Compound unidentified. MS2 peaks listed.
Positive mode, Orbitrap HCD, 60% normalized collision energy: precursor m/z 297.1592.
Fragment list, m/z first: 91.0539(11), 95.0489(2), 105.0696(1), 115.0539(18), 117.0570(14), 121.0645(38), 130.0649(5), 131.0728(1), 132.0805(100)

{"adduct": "[M+H]+", "formula": "C18H20N2O2", "smiles": "COc1cccc(CC(=O)NC2Cc3ccccc3C2N)c1"}
